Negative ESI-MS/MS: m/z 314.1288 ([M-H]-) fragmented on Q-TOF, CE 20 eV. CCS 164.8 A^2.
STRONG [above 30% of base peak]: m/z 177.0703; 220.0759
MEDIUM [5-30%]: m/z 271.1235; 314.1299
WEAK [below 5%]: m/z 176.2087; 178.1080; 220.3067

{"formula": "C12H21N5O3S", "fragments": "220.0759 C7H14N3O3S-; 177.0703 C6H13N2O2S-", "smiles": "O=C(NCc1cn[nH]c1C)N1CCCN(S(C)(=O)=O)CC1"}
